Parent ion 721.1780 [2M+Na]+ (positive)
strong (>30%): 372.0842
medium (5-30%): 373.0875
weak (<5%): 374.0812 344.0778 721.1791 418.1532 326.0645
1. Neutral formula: C15H16ClN5O3
2. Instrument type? Bruker timsTOF Pro 2
3. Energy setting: 20 eV
4. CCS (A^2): 245.8
